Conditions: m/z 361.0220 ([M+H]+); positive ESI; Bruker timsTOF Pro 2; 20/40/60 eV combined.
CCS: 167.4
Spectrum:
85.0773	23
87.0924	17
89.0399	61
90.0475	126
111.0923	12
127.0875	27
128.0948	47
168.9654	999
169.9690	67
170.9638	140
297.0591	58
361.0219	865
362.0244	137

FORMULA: C13H17BrN2O3S
SMILES: NC1CCN(C(=O)CS(=O)(=O)Cc2cccc(Br)c2)C1
NAME: 1-[(3R)-3-aminopyrrolidin-1-yl]-2-[(3-bromophenyl)methanesulfonyl]ethan-1-one
